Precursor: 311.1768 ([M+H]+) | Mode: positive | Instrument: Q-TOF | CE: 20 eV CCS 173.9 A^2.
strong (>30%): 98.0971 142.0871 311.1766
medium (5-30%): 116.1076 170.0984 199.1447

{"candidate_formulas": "C16H23FN2O3 (+0.8 ppm), C17H27O3P (-0.8 ppm), C18H27ClO2 (-1.4 ppm); 25 CHNOPSFCl formulas within 10 ppm", "formula": "C16H23FN2O3", "fragments": "199.1447 C10H19N2O2+; 170.0984 C9H13FNO+; 142.0871 C7H12NO2+; 116.1076 C6H14NO+; 98.0971 C6H12N+", "groups": "alcohol; urea; benzene ring; piperidine; aryl fluoride", "smiles": "c1cc(OCC(C)NC(=O)N2CCC(C)C(O)C2)ccc1F"}
